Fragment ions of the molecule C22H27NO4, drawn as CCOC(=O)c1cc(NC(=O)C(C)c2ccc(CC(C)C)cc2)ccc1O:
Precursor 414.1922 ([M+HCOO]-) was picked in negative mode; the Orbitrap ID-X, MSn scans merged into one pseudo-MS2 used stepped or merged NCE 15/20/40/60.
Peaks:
peakList <- data.frame(MZ = c(368.1851, 296.1643, 107.0372, 133.0163, 44.9976, 134.0241, 294.1487, 322.1435, 161.0113, 108.0452, 106.0292, 340.1540, 78.0346, 41.9982, 179.0582, 93.0344),
  ab = c(100, 94, 53, 32, 28, 26, 20, 15, 11, 11, 11, 9, 7, 6, 5, 4),
  label = c("C22H26NO4-", "C19H22NO2-", "C6H5NO-", "C7H3NO2-", "CHO2-", "C7H4NO2-", "C19H20NO2-", "C20H20NO3-", "C8H3NO3-", "C6H6NO-", "C6H4NO-", "C20H22NO4-", "C5H4N-", "CNO-", "C9H9NO3-", "C6H5O-"))
